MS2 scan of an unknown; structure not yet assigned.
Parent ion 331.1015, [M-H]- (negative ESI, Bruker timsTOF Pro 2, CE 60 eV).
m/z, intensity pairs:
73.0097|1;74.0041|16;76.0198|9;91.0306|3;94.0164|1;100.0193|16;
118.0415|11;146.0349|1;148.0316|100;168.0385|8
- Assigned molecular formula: C16H14F2N4O2
- Exam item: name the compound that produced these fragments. 3-(difluoromethyl)-N-[(2-methoxyphenyl)methyl]-[1,2,4]triazolo[4,3-a]pyridine-6-carboxamide
- Translate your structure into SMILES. COc1ccccc1CNC(=O)c1ccc2nnc(C(F)F)n2c1
